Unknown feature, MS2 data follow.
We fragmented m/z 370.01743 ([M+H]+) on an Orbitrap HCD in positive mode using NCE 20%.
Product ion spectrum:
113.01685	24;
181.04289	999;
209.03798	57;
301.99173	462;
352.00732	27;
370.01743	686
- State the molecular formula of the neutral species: C15H13Cl2N3O2S
- What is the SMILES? O=C(Cc1csc(NC(=O)C2CC2)n1)Nc1ccc(Cl)c(Cl)c1
